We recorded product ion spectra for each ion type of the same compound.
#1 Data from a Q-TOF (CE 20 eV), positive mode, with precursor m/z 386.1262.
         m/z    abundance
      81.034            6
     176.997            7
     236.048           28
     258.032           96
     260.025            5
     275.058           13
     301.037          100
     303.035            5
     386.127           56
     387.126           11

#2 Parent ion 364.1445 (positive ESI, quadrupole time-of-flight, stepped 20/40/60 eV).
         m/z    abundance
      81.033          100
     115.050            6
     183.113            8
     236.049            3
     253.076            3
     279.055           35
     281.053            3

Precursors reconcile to 363.1370 from 386.1262 as [M+Na]+, 363.1372 from 364.1445 as [M+H]+.
1. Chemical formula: C16H21N5O3S
2. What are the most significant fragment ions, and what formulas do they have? from the [M+H]+ precursor, 279.055 C11H11N4O3S+, 253.076 C10H13N4O2S+, 183.113 C9H15N2O2+, 115.050 C4H7N2O2+, 81.033 C5H5O+
3. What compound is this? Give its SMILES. CC(Sc1nncn1Cc1ccco1)C(=O)NC(=O)NC1CCCC1
4. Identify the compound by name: 1-cyclopentyl-3-[2-({4-[(furan-2-yl)methyl]-4H-1,2,4-triazol-3-yl}sulfanyl)propanoyl]urea
